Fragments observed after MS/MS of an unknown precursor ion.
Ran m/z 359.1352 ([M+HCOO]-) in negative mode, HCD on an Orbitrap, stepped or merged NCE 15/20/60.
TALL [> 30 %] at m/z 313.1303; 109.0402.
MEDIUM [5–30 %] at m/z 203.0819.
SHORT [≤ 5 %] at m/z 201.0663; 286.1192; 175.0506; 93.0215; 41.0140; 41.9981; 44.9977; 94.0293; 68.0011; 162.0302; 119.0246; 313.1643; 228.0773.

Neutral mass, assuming [M+HCOO]-: 359.1352 - 44.9982 = 314.1370 Da.
Neutral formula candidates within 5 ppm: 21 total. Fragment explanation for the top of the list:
C14H20F2N4S -2.2 ppm, 99%
C16H18N4O3 -2.8 ppm, 99%
C8H20ClFN8O2 -3.8 ppm, 71%
Coverage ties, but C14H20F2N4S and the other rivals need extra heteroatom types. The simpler C16H18N4O3 is right (-2.8 ppm; RDBE 10).
Fragment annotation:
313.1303 C16H17N4O3-, loss of formic acid from the adduct (CH2O2)
286.1192 C15H16N3O3-, loss of C2H3NO2
203.0819 C11H11N2O2-, loss of C6H8N2O3
201.0663 C11H9N2O2-, loss of C6H10N2O3
175.0506 C9H7N2O2-, loss of C8H12N2O3
109.0402 C5H5N2O-, loss of C12H14N2O4
The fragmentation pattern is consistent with O=C(c1cncc(O)c1)N1CCCCC1c1noc(C2CC2)n1, formula C16H18N4O3.
